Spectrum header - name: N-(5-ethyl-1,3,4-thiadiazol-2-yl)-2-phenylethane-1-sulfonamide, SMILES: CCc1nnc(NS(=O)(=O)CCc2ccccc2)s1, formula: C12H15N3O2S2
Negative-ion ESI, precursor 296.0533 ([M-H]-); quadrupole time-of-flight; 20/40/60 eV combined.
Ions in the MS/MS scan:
large [over 30%]	128.0291 / 209.0395 / 296.0535
medium [5 to 30%]	103.9695 / 104.9765 / 127.0213
small [up to 5%]	72.9868 / 201.0037 / 201.0094
